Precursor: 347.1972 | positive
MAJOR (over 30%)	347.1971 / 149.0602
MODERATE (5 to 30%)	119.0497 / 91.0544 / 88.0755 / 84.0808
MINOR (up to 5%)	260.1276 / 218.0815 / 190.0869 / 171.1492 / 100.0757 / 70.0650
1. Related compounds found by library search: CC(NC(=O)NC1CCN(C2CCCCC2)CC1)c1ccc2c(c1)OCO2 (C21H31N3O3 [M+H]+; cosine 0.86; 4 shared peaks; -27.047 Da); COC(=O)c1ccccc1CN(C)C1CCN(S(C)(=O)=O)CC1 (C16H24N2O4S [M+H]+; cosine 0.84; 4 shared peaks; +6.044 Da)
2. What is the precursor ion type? [M+H]+
3. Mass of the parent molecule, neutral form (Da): 346.1893
4. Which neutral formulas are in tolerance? C19H26N2O4 (+1.9 ppm), C13H27N6O3P (+4.9 ppm), C10H25F3N8S (+7.0 ppm); 38 CHNOPSFCl formulas within 10 ppm
5. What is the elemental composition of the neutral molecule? C19H26N2O4
6. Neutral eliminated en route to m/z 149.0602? C10H18N2O2
7. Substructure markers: 91.0544 = benzyl/tropylium; 84.0808 = tetrahydropyridinium (piperidine type)
8. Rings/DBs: 8
9. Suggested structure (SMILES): CC(C(=O)N1CCC(N2CCC(O)C2)CC1)c1ccc2c(c1)OCO2
10. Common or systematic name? 2-(1,3-dioxaindan-5-yl)-1-[4-(3-hydroxypyrrolidin-1-yl)piperidin-1-yl]propan-1-one
11. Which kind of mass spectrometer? Bruker timsTOF Pro 2
12. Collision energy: 20/40/60 eV combined
13. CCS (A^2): 175.3
